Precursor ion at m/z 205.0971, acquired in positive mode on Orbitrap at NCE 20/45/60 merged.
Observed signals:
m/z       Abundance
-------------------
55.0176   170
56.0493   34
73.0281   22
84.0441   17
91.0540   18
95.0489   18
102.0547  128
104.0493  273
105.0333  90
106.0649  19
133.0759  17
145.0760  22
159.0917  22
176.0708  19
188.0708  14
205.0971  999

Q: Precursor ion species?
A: [M+H]+
Q: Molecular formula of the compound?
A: C11H12N2O2
Q: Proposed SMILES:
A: O=C(O)C1CN=C(c2ccccc2)NC1
